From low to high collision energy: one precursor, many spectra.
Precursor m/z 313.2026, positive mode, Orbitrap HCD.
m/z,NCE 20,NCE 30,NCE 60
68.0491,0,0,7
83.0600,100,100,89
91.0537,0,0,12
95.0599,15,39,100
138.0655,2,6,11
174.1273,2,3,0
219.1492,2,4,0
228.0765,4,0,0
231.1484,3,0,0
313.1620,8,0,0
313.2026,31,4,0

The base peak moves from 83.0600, C4H7N2+, at the lowest energy to 95.0599, C5H7N2+, at the highest.
adduct: [M+H]+
fragments: 95.0599 C5H7N2+, 91.0537 C7H7+, 83.0600 C4H7N2+
formula: C18H24N4O
smiles: Cc1[nH]ncc1CNC(=O)NC1CCC(c2ccccc2)CC1
